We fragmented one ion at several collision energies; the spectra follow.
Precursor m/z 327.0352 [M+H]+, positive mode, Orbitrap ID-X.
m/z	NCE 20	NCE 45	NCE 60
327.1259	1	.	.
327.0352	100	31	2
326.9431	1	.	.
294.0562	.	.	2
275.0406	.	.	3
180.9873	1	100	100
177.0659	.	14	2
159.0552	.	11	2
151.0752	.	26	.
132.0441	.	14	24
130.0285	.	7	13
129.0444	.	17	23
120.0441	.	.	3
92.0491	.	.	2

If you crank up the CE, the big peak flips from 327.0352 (C17H12ClN2OS+) to 180.9873 (C9H6ClS+).
FRAGMENTS: 180.9873 C9H6ClS+, 159.0552 C9H7N2O+, 130.0285 C8H4NO+, 129.0444 C8H5N2+
FORMULA: C17H11ClN2OS
SMILES: O=c1nc(Cc2csc3ccc(Cl)cc23)[nH]c2ccccc12
